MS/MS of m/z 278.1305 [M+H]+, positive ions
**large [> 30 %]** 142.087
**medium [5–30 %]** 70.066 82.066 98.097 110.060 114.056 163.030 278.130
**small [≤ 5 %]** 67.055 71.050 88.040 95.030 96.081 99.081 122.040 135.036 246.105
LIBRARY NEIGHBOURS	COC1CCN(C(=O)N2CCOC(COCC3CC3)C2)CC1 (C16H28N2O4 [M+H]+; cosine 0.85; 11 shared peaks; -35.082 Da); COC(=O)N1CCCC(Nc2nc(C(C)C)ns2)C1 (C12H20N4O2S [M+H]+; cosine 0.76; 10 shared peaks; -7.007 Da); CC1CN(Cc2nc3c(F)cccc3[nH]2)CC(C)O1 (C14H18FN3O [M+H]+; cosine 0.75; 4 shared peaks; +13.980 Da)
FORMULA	C14H16FN3O2
SMILES	COC1CCN(c2nc(-c3ccc(F)cc3)no2)CC1
INSTRUMENT	Bruker timsTOF Pro 2
COLLISION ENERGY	stepped 20/40/60 eV
CCS	165.3
